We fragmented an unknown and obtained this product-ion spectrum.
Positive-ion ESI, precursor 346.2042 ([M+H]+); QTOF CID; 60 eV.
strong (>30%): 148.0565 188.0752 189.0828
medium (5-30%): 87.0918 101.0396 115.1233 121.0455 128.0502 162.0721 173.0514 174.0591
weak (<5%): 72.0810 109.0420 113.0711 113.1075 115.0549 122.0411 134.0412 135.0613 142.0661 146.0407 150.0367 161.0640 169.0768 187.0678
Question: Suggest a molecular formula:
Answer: C18H24FN5O
Question: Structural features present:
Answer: tertiary amine, urea, benzene ring, imidazole, aryl fluoride
Question: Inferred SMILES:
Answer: CN1CCCN(C(=O)NC(c2ccc(F)cc2)c2nccn2C)CC1
Question: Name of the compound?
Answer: N-[(4-fluorophenyl)(1-methyl-1H-imidazol-2-yl)methyl]-4-methyl-1,4-diazepane-1-carboxamide
